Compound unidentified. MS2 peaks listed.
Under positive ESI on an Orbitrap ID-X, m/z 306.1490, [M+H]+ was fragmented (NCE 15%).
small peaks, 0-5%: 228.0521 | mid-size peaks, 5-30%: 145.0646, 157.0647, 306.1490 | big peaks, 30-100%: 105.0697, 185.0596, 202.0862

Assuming [M+H]+, what neutral mass results? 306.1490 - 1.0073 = 305.1417 Da.
Within 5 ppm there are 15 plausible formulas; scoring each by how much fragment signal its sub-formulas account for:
C20H19NO2 +0.5 ppm, 100%
C7H18F3N7O3 -2.0 ppm, 100%
C17H20FNO3 -3.3 ppm, 100%
Parsimony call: C20H19NO2 (+0.5 ppm, RDBE 12) beats C7H18F3N7O3, which covers the fragments equally but needs more heteroatom kinds.
Working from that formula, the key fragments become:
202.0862 C12H12NO2+, loss of C8H8
185.0596 C12H9O2+, loss of C8H11N
157.0647 C11H9O+, loss of C9H11NO
145.0646 C10H9O+, loss of C10H11NO
105.0697 C8H9+, loss of C12H11NO2
The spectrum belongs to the C20H19NO2 compound CC(NC(=O)COc1cccc2ccccc12)c1ccccc1.
